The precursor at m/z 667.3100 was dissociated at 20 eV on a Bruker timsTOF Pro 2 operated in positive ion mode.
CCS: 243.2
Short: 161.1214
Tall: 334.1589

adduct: [2M+H]+
formula: C17H23N3O2S
smiles: CCc1cccc2c1N(S(=O)(=O)c1cn(C(C)C)cn1)CCC2
name: 8-ethyl-1-{[1-(propan-2-yl)-1H-imidazol-4-yl]sulfonyl}-1,2,3,4-tetrahydroquinoline
